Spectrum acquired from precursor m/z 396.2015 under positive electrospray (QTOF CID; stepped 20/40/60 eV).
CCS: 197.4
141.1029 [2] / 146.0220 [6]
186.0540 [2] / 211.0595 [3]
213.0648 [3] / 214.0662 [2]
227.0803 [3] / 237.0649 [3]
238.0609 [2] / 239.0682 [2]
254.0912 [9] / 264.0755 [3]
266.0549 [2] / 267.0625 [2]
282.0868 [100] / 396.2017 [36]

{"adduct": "[M+H]+", "candidate_formulas": "C19H24F3N5O (+2.3 ppm), C17H32ClFN3O2P (+9.5 ppm), C15H27F2N5O5 (-9.6 ppm); 66 CHNOPSFCl formulas within 10 ppm", "formula": "C19H24F3N5O", "smiles": "CNCC1CCN(C(=O)c2cnn(-c3ccc(C(F)(F)F)cn3)c2C(C)C)C1"}
